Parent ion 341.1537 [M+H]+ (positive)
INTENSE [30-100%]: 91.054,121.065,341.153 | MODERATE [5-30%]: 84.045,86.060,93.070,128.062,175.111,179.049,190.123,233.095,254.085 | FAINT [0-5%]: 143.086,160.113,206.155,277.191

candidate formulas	C16H24N2O4S (+2.2 ppm), C19H23F3S (-2.4 ppm), C18H26Cl2N2 (-2.6 ppm), C19H20F4O (+4.1 ppm); 60 CHNOPSFCl formulas within 10 ppm
formula	C16H24N2O4S
diagnostic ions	91.054 = benzyl/tropylium
smiles	COc1ccccc1CC1CCCN1S(=O)(=O)N1CCOCC1
instrument	Bruker timsTOF Pro 2
collision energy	stepped 20/40/60 eV
ccs	168.7
